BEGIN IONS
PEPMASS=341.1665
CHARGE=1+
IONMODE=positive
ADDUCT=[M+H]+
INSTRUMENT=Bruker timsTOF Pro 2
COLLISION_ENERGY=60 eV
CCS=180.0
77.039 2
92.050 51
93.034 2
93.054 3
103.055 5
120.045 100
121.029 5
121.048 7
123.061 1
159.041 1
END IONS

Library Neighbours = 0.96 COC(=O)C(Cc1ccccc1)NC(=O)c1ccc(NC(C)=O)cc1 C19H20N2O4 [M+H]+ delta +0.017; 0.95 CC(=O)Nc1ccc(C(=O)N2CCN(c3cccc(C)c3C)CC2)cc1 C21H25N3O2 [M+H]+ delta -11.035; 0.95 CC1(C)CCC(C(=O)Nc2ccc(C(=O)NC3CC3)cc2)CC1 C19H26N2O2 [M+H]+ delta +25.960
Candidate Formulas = C22H25ClO (-0.5 ppm), C20H21FN2O2 (+1.5 ppm), C15H24N4O3S (+6.8 ppm), C12H22F2N4O5 (+10.0 ppm); 47 CHNOPSFCl formulas within 10 ppm
Formula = C20H21FN2O2
Precursor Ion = C20H22FN2O2+
Fragments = 120.045 C7H6NO+
Groups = amide; benzene ring; aryl fluoride
Smiles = CC(=O)Nc1ccc(C(=O)N(CCc2cccc(F)c2)C2CC2)cc1
